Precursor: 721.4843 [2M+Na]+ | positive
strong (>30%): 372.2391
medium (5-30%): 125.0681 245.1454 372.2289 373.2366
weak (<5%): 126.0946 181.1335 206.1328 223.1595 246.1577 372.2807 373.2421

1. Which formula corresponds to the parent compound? C18H31N5O2
2. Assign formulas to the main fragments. 246.1577 C12H21N3NaO+, 181.1335 C10H17N2O+
3. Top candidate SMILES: CC1CCCCN1C(=O)CN1CCN(c2noc(C(C)(C)C)n2)CC1
4. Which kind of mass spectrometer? Bruker timsTOF Pro 2
5. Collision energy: 60 eV
6. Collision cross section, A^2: 281.2
